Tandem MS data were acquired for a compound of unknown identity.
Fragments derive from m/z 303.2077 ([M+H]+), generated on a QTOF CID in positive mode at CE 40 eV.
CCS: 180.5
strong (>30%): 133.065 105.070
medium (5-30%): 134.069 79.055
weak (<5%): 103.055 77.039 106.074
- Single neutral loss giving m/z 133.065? C9H18N2O
- Which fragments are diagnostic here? 77.039 = phenyl
- Which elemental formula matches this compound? C18H26N2O2
- IHD? 7
- Which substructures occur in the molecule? amide; tertiary amine; benzene ring; piperazine
- Propose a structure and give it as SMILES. Cc1ccc(C(=O)N2CCN(C3CCOCC3)CC2)c(C)c1
- Library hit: 1-(2,4-dimethylbenzoyl)-4-(oxan-4-yl)piperazine
